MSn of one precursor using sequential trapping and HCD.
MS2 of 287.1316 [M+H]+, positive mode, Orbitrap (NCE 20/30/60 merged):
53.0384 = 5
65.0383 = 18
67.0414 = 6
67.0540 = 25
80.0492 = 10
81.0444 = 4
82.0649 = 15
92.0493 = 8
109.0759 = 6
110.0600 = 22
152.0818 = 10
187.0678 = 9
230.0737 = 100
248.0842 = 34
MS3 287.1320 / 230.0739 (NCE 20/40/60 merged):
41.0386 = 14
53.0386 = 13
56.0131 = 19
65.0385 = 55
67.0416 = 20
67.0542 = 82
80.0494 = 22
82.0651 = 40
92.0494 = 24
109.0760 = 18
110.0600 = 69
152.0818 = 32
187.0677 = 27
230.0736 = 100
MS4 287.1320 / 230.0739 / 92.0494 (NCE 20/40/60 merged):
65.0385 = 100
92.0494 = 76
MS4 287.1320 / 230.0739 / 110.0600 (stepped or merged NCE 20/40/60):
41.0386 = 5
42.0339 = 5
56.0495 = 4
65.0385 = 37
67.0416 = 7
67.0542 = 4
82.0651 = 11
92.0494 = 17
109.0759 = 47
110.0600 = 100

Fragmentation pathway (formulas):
C12H17F2N4O2+, minus C3H7N gives C9H10F2N3O2+, minus C3H4F2N2O2 gives C6H6N+
C12H17F2N4O2+, minus C3H7N gives C9H10F2N3O2+, minus C3H2F2N2O gives C6H8NO+
{"formula": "C12H16F2N4O2", "smiles": "O=C(NC1CC1)N1CCC(c2noc(C(F)F)n2)CC1", "name": "N-cyclopropyl-4-[5-(difluoromethyl)-1,2,4-oxadiazol-3-yl]piperidine-1-carboxamide"}
